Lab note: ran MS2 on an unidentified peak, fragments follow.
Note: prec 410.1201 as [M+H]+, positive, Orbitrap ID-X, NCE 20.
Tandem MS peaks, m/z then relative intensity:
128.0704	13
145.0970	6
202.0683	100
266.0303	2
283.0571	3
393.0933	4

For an [M+H]+ ion, the uncharged species has mass 410.1201 - 1.0073 = 409.1128 Da.
A 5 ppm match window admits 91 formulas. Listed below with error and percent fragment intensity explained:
C18H23N3O4S2 -0.4 ppm, 100%
C10H16F5N7O5 -1.2 ppm, 100%
C18H15N7O5 -1.6 ppm, 100%
Both C18H23N3O4S2 and C18H15N7O5 account for the product ions equally. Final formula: C18H23N3O4S2 (-0.4 ppm, RDBE 9).
Explaining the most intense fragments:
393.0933 C18H21N2O4S2+, loss of ammonia (H3N)
283.0571 C12H15N2O2S2+, loss of C6H9NO2
145.0970 C6H13N2O2+, loss of C12H11NO2S2
128.0704 C6H10NO2+, loss of C12H14N2O2S2
These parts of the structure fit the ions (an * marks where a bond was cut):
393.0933 *C(=O)CCCCC(=O)NC(C)c1ccccc1NS(=O)(=O)c1cccs1
283.0571 *NC(C)c1ccccc1NS(=O)(=O)c1cccs1
145.0970 *NC(=O)CCCCC(N)=O
128.0704 *C(=O)CCCCC(N)=O
Hence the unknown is CC(NC(=O)CCCCC(N)=O)c1ccccc1NS(=O)(=O)c1cccs1, corresponding to C18H23N3O4S2.
The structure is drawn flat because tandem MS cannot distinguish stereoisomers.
